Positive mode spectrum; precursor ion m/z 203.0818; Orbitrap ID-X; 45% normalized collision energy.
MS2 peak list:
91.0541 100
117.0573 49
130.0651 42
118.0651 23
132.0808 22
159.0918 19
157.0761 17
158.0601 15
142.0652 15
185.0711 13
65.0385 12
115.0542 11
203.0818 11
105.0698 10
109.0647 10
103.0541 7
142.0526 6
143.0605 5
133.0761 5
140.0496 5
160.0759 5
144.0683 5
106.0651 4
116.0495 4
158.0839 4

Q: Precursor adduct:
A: [M+H]+
Q: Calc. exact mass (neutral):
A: 202.0742
Q: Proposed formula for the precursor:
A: C11H11N2O2+
Q: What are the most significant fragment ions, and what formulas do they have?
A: 185.0711 C11H9N2O+, 159.0918 C10H11N2+, 157.0761 C10H9N2+, 142.0652 C10H8N+, 91.0541 C7H7+
Q: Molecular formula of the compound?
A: C11H10N2O2
Q: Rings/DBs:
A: 8
Q: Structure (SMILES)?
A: Cc1ccccc1-n1cc(C(=O)O)cn1
